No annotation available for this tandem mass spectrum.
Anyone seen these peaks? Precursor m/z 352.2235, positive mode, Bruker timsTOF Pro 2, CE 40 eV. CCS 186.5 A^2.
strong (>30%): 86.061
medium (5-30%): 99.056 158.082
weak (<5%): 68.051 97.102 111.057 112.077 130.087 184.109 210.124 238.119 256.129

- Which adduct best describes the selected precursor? [M+H]+
- Monoisotopic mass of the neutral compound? 351.2158
- formula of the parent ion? C18H30N3O4+
- Main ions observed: 238.119 C11H16N3O3+, 184.109 C8H14N3O2+, 158.082 C7H12NO3+, 111.057 C5H7N2O+, 99.056 C4H7N2O+, 97.102 C7H13+, 86.061 C4H8NO+, 68.051 C4H6N+
- Interpret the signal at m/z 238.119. C11H16N3O3+
- Loss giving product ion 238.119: C7H14O
- Elemental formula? C18H29N3O4
- Double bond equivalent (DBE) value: 6
- What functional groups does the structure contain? amide; alcohol; pyrrolidine
- SMILES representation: CCc1nnc(C2CC(O)CN2C(=O)C(C)OC2CCCCCC2)o1
